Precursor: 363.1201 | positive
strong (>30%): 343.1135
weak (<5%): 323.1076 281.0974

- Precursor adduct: [M+H]+
- Neutral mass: 362.1130
- Which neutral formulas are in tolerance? C20H17F3O3 (-0.4 ppm), C12H19ClF4N4O2 (-1.2 ppm), C15H26ClF3S2 (+3.2 ppm), C17H18N2O7 (+3.9 ppm); 57 CHNOPSFCl formulas within 5 ppm
- What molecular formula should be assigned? C20H17F3O3
- What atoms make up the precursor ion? C20H18F3O3+
- Which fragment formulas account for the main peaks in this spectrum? 343.1135 C20H17F2O3+
- Total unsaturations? 11
- In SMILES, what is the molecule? O=C1CCCC2=C1C(c1ccccc1C(F)(F)F)C1=C(CCCC1=O)O2
- Instrument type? Orbitrap ID-X
- Which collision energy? NCE 20
